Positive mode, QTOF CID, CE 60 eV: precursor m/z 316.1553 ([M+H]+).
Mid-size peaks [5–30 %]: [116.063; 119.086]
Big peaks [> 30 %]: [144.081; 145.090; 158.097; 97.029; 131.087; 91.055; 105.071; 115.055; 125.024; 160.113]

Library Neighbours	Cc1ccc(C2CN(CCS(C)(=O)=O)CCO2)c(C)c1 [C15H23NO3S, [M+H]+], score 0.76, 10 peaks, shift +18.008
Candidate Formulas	C13H24F3NO2S (+0.1 ppm), C18H21NO4 (+3.1 ppm), C16H18FN5O (-4.8 ppm); 33 CHNOPSFCl formulas within 10 ppm
Formula	C18H21NO4
Fragments	158.097 C11H12N+; 145.090 C10H11N+; 144.081 C10H10N+
Name	2-{[2-(2,4-dimethylphenyl)morpholin-4-yl]methyl}-5-hydroxy-4H-pyran-4-one
Smiles	Cc1ccc(C2CN(Cc3cc(=O)c(O)co3)CCO2)c(C)c1
